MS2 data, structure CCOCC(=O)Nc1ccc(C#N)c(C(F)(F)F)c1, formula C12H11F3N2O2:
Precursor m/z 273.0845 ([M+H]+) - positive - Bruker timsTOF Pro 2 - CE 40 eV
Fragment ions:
118.052 <14> 140.031 <4> 152.031 <58> 167.042 <100> 170.024 <7> 179.042 <95> 187.048 <37> 199.048 <78>
